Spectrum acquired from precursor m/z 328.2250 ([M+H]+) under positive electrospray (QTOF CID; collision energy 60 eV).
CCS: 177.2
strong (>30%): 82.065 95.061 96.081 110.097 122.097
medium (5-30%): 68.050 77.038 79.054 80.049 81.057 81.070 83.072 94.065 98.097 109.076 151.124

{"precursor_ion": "C17H26N7+", "formula": "C17H25N7", "groups": "tertiary amine, piperidine", "smiles": "c1cn(CC2CCCCN2Cc2nnc(C3CC3)n2C2CC2)nn1"}
